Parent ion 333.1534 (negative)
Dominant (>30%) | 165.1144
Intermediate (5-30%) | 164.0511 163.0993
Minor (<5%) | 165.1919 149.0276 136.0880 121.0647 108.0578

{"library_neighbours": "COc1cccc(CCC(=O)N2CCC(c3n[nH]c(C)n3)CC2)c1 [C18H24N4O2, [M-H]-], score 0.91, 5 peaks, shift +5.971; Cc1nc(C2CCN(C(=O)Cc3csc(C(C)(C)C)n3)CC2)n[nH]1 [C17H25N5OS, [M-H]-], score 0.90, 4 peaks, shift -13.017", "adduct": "[M-H]-", "formula": "C17H20F2N4O", "fragments": "165.1144 C8H13N4-; 163.0993 C8H11N4-", "name": "2-(2,6-difluorophenyl)-1-[4-(5-methyl-1H-1,2,4-triazol-3-yl)piperidin-1-yl]propan-1-one", "smiles": "O=C(C(C)c1c(F)cccc1F)N1CCC(c2n[nH]c(C)n2)CC1", "instrument": "Bruker timsTOF Pro 2", "collision_energy": "40 eV", "ccs": "183.1"}
